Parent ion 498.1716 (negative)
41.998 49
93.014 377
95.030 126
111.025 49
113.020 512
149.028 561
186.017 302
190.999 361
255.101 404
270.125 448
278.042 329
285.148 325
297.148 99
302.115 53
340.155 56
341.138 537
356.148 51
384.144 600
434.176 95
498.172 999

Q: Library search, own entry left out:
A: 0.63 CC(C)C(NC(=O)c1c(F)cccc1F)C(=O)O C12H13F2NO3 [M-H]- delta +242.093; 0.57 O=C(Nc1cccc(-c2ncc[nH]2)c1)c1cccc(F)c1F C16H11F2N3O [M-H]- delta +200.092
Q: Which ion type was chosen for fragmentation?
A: [M-H]-
Q: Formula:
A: C27H27F2NO6
Q: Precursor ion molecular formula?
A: C27H26F2NO6-
Q: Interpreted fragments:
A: 384.144 C21H22NO6-, 270.125 C17H18O3-, 255.101 C16H15O3-, 149.028 C8H4FNO-, 113.020 C6H3F2-
Q: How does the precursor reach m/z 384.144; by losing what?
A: C6H4F2
Q: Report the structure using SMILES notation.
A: CCOCc1cc(OC)c(-c2ccc(CC(NC(=O)c3c(F)cccc3F)C(=O)O)cc2)c(OC)c1
Q: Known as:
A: Firategrast
Q: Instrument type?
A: Orbitrap ID-X
Q: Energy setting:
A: merged NCE 20/30/60
